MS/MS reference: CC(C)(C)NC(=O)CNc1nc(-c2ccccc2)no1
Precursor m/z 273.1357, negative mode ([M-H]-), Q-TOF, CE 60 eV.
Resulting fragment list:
80.0248 167 C3H2N3-
97.0769 98 C5H9N2-
98.0361 841 C3H4N3O-
117.0462 999 C7H5N2-
160.0524 76 C8H6N3O-
172.0516 51
172.0557 63
CCS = 173.6
